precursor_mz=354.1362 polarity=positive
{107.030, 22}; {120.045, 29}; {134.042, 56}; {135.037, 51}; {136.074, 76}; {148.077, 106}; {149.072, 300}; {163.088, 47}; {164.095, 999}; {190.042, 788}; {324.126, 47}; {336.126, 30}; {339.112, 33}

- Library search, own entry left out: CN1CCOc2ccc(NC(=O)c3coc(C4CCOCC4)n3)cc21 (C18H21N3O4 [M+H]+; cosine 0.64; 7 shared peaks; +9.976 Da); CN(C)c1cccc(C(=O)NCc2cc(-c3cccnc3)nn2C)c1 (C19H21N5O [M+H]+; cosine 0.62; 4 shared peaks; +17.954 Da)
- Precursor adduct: [M+H]+
- Composition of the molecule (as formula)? C18H16FN5O2
- Precursor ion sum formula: C18H17FN5O2+
- Peak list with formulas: 324.126 C17H15FN5O+, 190.042 C9H5FN3O+
- Write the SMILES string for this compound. n1(-c2ccc(F)cc2)ncc(C(=O)Nc2ccc3c(c2)N(C)CCO3)n1
- Compound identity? 2-(4-fluorophenyl)-N-(4-methyl-3,4-dihydro-2H-1,4-benzoxazin-6-yl)-2H-1,2,3-triazole-4-carboxamide
- Instrument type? Bruker timsTOF Pro 2
- Energy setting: 40 eV
- CCS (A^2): 186.9
